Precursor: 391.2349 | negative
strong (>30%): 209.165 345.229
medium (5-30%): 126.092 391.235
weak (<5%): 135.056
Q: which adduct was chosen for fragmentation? [M+HCOO]-. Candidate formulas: C19H30N4O2 (-0.5 ppm), C14H31ClN8 (+2.0 ppm), C12H27FN10O (+3.9 ppm); 14 CHNOPSFCl formulas within 10 ppm. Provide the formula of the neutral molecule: C19H30N4O2. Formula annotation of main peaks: 345.229 C19H29N4O2-; 209.165 C12H21N2O-; 135.056 C7H7N2O-; 126.092 C7H12NO-. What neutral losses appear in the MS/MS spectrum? CH2O2 (formic acid from the adduct) to 345.229. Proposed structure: Cc1n[nH]c(C)c1CC(=O)N1CCC(NC(=O)C2CCCCC2)CC1. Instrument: Bruker timsTOF Pro 2. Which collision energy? 20/40/60 eV combined. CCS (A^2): 195.5.
